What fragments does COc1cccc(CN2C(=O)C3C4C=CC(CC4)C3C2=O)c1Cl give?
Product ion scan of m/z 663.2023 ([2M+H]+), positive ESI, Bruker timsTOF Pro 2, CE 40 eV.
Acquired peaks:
[(332.104,100) (C18H19ClNO3+),(190.087,16) (C11H12NO2+),(162.093,5) (C10H12NO+),(208.097,3)]
